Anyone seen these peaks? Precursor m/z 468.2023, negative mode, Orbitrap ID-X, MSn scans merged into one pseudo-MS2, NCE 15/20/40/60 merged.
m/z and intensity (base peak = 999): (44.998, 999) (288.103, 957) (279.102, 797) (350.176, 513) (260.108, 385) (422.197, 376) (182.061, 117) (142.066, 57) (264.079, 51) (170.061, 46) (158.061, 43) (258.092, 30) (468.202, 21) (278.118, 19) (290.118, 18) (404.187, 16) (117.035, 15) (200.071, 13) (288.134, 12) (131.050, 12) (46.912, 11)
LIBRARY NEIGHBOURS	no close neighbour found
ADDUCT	[M+HCOO]-
NEUTRAL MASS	423.2046
CANDIDATE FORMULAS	C25H29NO5 (-1.1 ppm), C20H38ClNO2S2 (+2.0 ppm), C17H34Cl2F3N3O (+2.3 ppm), C13H32F2N5O6P (-4.1 ppm); 50 CHNOPSFCl formulas within 5 ppm
FORMULA	C25H29NO5
FRAGMENTS	350.176 C22H24NO3-; 288.103 C19H14NO2-; 279.102 C18H15O3-
SMILES	CC(Oc1cc(C)cc2oc(=O)c(Cc3ccccc3)c(C)c12)C(=O)NCCCOC
